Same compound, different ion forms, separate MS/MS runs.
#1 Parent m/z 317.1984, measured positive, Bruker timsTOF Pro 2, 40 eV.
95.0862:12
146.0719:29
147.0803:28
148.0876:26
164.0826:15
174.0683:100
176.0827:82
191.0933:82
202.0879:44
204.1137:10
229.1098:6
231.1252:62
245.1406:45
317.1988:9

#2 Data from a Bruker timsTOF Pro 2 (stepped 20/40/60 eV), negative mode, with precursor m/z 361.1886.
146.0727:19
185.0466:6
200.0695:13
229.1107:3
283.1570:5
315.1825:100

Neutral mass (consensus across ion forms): 316.1911 from 317.1984 as [M+H]+, 316.1904 from 361.1886 as [M+HCOO]-
Q: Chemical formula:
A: C17H24N4O2
Q: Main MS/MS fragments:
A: from the [M+HCOO]- precursor, 315.1825 C17H23N4O2-; 283.1570 C16H19N4O-; 185.0466 C9H5N4O-; 146.0727 C8H8N3-
Q: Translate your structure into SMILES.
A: c1nc2c(cc1C(=O)NC1C(C)C(OC)C1(C)C)c(C)nn2C
Q: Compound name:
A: N-(3-methoxy-2,2,4-trimethylcyclobutyl)-1,3-dimethyl-1H-pyrazolo[3,4-b]pyridine-5-carboxamide
